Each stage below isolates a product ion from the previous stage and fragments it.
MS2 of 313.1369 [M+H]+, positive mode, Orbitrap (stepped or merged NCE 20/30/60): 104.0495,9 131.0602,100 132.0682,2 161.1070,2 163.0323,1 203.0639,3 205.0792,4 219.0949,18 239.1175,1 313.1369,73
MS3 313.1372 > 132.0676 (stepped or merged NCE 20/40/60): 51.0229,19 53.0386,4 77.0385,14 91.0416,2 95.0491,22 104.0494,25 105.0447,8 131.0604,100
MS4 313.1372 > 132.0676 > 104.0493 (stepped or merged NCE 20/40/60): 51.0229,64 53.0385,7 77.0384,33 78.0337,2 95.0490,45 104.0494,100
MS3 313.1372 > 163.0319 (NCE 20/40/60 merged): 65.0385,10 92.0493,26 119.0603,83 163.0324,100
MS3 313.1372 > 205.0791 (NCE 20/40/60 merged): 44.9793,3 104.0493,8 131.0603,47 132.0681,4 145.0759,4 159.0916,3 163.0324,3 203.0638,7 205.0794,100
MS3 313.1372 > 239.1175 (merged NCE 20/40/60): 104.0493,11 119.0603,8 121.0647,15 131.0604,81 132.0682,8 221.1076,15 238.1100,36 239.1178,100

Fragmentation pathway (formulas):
C18H21N2OS+ -(C10H13OS)-> C8H8N2+ -(CH2N)-> C7H6N+
C18H21N2OS+ -(C10H14O)-> C8H7N2S+
C18H21N2OS+ -(C7H8O)-> C11H13N2S+
Question: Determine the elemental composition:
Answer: C18H20N2OS
Question: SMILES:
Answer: Cc1cccc(OCCCSCc2nc3ccccc3[nH]2)c1
